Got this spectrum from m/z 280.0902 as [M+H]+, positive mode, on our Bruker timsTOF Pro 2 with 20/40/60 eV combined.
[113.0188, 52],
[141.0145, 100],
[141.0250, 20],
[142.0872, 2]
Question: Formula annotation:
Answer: C13H11F2N3O2
Question: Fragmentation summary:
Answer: 141.0145 C7H3F2O+; 113.0188 C6H3F2+
Question: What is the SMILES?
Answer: O=C(NCc1nc(C2CC2)no1)c1cccc(F)c1F
